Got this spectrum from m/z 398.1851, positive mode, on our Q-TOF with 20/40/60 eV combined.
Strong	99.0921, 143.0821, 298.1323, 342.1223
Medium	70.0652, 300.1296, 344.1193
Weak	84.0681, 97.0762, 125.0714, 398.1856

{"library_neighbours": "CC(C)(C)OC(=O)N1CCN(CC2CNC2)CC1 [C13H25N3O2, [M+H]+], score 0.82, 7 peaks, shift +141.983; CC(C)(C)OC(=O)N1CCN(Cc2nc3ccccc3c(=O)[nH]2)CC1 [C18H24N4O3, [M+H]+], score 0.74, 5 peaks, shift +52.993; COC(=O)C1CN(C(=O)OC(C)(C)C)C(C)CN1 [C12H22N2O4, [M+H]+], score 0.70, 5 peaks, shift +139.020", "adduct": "[M+H]+", "neutral_mass": "397.1768", "candidate_formulas": "C10H21F6N9O (+1.3 ppm), C16H31NO8S (+2.0 ppm), C19H28ClN3O4 (+2.5 ppm), C19H31Cl2F2NO (+6.9 ppm), C10H27F3N7O4P (-9.1 ppm); 86 CHNOPSFCl formulas within 10 ppm", "formula": "C19H28ClN3O4", "neutral_losses": "C4H8 (butene) to 342.1223; C5H8O2 (a Boc group, as isobutene + CO2) to 298.1323", "smiles": "CC(C)(C)OC(=O)N1CCN(CC(=O)NCCOc2ccc(Cl)cc2)CC1"}
